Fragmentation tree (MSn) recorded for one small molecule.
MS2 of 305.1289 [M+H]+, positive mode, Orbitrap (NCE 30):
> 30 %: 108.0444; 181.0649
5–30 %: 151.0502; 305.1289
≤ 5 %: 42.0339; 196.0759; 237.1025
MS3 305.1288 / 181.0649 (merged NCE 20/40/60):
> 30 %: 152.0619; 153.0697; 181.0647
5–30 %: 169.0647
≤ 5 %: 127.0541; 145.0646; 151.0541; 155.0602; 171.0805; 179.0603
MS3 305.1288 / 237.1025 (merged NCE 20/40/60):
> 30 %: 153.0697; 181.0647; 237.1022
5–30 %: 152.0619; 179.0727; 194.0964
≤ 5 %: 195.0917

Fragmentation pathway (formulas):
C19H17N2O2+, minus C6H8N2O gives C13H9O+
C19H17N2O2+, minus C4H4O gives C15H13N2O+
FORMULA: C19H16N2O2
SMILES: CC(=NNC(=O)c1ccc(-c2ccccc2)cc1)c1ccco1
NAME: N'-[1-(2-furyl)ethylidene][1,1'-biphenyl]-4-carbohydrazide
